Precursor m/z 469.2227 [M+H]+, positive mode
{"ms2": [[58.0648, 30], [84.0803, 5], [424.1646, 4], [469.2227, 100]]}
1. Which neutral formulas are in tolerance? C28H28N4O3 (-1.5 ppm), C19H37Cl2F3N2O3 (+4.5 ppm), C20H29FN6O6 (+4.6 ppm); 98 CHNOPSFCl formulas within 5 ppm
2. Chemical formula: C28H28N4O3
3. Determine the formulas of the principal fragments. 424.1646 C26H22N3O3+; 58.0648 C3H8N+
4. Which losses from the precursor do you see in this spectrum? C2H7N (dimethylamine or ethylamine) to 424.1646
5. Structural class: Phenylpropanoids and polyketides / Macrolactams
6. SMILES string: O1CCn2cc(c3ccccc32)C2=C(C(=O)NC2=O)c2cn(c3ccccc23)CCC1CN(C)C
7. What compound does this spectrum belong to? Ruboxistaurin
8. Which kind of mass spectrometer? Orbitrap ID-X
9. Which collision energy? 20% (normalized)
